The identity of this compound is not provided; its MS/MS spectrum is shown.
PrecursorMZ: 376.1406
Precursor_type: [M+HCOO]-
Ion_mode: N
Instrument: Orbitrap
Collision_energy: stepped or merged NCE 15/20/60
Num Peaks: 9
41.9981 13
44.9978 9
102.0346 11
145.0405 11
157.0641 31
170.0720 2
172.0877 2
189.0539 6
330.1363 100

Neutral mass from [M+HCOO]-: 376.1406 - 44.9982 = 331.1424 Da.
Candidates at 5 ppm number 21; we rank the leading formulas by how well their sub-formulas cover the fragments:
C19H17N5O -2.8 ppm, 100%
C11H19ClFN9 -3.6 ppm, 99%
C11H18F5N5O -2.3 ppm, 86%
C13H22ClF4N3 -4.4 ppm, 86%
C19H25NS2 -1.3 ppm, 71%
best_formula=C19H17N5O ppm_error=-2.8 rdbe=14
So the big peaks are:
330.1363 C19H16N5O-, loss of formic acid from the adduct (CH2O2)
157.0641 C9H7N3-, loss of C11H11N2O3
145.0405 C8H5N2O-, loss of C12H13N3O2
102.0346 C7H4N-, loss of C13H14N4O3
41.9981 CNO-, loss of C19H18N4O2; cyanate
This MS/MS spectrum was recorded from Cn1c(CCNC(=O)c2cccc(C#N)c2)nnc1-c1ccccc1, which has the formula C19H17N5O.
